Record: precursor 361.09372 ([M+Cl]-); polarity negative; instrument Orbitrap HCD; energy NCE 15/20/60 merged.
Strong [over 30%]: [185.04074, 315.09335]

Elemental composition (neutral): C16H17F3N2O2. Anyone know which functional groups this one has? amide, alcohol, benzene ring, trifluoromethyl. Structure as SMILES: Cn1cccc1C(O)CCNC(=O)c1cccc(C(F)(F)F)c1.
